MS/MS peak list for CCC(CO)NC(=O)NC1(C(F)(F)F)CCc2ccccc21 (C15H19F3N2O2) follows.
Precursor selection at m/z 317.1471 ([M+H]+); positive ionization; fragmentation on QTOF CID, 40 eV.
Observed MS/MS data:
72.081 51 C4H10N+
90.092 603 C4H12NO+
116.062 29 C9H8+
145.045 132 C10H6F+
164.043 80 C10H6F2+
165.051 999 C10H7F2+
185.058 705 C10H8F3+
